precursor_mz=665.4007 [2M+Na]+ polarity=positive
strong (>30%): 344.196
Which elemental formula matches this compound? C17H27N3O3
What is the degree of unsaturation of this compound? 6
Instrument: Bruker timsTOF Pro 2
Which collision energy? 40 eV
CCS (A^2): 258.4
